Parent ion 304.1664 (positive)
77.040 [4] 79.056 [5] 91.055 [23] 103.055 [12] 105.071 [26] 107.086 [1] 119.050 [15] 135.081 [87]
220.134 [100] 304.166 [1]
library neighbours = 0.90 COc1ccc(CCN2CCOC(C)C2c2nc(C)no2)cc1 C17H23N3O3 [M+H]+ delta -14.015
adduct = [M+H]+
formula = C16H21N3O3
fragments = 220.134 C13H18NO2+, 135.081 C9H11O+, 105.071 C8H9+
name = (3R,5R)-1-{[4-(methoxymethyl)phenyl]methyl}-5-(3-methyl-1,2,4-oxadiazol-5-yl)pyrrolidin-3-ol
smiles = COCc1ccc(CN2CC(O)CC2c2nc(C)no2)cc1
instrument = Bruker timsTOF Pro 2
collision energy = stepped 20/40/60 eV
